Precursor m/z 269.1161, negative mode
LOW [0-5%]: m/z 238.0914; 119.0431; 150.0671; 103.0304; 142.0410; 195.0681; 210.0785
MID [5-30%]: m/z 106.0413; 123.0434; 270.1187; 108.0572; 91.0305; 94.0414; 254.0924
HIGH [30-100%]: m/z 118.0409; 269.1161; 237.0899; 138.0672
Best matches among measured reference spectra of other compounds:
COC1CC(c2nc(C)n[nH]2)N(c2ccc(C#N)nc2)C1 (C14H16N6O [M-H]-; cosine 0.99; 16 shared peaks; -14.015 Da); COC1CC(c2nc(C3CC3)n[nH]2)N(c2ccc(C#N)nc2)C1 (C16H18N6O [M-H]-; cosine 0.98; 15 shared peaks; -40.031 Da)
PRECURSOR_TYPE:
[M-H]-
Monoisotopic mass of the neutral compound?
270.1229
Suggest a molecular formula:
C13H14N6O
Enter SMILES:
COC1CC(c2ncn[nH]2)N(c2ccc(C#N)nc2)C1
Instrument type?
Bruker timsTOF Pro 2
Which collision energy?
stepped 20/40/60 eV
Collision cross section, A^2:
163.4
